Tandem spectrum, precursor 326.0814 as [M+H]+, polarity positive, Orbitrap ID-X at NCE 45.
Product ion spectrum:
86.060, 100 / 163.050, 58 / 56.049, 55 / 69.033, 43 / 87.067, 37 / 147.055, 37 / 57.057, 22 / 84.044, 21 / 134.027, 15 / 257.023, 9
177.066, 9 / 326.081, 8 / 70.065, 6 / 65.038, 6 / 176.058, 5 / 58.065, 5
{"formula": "C13H15N3O5S", "groups": "sulfonamide, morpholine, furan", "smiles": "C1CN(S(=O)(=O)c2ccc(-c3nnc(C4CC4)o3)o2)CCO1", "name": "4-{[5-(5-CYCLOPROPYL-1,3,4-OXADIAZOL-2-YL)FURAN-2-YL]SULFONYL}MORPHOLINE"}
